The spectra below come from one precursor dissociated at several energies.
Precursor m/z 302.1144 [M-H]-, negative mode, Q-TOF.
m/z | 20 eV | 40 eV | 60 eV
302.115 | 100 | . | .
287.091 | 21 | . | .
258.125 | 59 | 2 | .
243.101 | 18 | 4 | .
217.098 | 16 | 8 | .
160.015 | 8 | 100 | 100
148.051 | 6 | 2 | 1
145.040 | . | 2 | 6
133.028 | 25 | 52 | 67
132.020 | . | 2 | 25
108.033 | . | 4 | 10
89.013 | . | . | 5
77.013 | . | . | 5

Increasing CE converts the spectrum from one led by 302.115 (C15H16N3O4-) to one led by 160.015 (C7H2N3O2-).
FRAGMENTS: 287.091 C14H13N3O4-, 258.125 C14H16N3O2-, 217.098 C12H13N2O2-, 160.015 C7H2N3O2-, 133.028 C8H5O2-, 132.020 C6H2N3O-
FORMULA: C15H17N3O4
SMILES: Cc1noc2ncc(NC(=O)C3CCCC(C(=O)O)C3)cc12
